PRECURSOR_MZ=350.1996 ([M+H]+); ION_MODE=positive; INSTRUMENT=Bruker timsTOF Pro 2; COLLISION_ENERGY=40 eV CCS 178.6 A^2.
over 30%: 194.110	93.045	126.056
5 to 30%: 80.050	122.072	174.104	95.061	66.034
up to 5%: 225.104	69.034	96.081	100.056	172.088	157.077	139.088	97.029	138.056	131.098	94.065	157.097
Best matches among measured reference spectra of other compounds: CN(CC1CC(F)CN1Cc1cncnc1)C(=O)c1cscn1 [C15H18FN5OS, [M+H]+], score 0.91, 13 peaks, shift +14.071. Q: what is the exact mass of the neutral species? 349.1914. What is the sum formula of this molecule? C17H24FN5O2. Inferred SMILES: CNC(=O)C1(C(=O)N(C)CC2CC(F)CN2Cc2cncnc2)CC1.
